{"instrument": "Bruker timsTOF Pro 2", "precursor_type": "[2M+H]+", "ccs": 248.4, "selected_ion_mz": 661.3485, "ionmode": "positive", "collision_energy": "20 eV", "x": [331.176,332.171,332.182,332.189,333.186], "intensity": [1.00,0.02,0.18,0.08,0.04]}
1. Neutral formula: C17H22N4O3
2. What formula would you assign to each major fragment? 331.176 C17H23N4O3+
